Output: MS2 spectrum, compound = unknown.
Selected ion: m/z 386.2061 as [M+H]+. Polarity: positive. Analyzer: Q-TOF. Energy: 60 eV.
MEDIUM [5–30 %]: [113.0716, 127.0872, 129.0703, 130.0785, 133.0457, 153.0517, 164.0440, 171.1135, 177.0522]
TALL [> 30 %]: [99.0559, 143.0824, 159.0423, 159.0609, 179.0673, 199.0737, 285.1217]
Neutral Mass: 385.1977
Formula: C19H26F3N3O2
Rdbe: 7
Groups: tertiary amine, urea, benzene ring, pyrrolidine, trifluoromethyl
Smiles: O=C(NCCN1CCCOCC1)N1CCC(c2ccccc2C(F)(F)F)C1
